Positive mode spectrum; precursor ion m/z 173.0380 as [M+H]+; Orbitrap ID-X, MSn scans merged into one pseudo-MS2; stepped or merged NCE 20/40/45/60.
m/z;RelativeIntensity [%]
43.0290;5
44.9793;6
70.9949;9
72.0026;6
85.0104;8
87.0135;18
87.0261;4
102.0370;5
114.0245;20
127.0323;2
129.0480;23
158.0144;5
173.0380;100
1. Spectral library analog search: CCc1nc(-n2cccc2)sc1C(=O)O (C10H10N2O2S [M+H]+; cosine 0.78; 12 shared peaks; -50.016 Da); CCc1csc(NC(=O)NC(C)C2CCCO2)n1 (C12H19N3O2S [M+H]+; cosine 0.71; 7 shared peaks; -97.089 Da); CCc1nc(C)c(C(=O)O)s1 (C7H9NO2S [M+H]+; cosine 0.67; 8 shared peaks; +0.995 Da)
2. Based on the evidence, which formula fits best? C6H8N2O2S
3. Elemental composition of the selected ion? C6H9N2O2S+
4. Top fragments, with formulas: 158.0144 C5H6N2O2S+, 129.0480 C5H9N2S+, 114.0245 C4H6N2S+
5. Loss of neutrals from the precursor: CH3 (a methyl radical) to 158.0144, CO2 (carbon dioxide) to 129.0480
6. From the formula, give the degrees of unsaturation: 4
7. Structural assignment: CCc1nc(N)sc1C(=O)O
